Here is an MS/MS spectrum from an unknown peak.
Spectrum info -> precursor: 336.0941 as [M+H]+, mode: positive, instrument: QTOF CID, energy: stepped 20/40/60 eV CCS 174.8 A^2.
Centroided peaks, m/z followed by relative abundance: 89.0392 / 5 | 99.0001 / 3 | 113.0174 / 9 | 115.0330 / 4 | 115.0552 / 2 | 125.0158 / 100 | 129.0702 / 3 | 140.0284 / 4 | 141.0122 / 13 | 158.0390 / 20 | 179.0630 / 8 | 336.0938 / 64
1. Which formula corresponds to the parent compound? C16H18ClN3OS
2. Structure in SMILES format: Cc1nnc(CC(=O)NCC2(c3ccccc3Cl)CCC2)s1
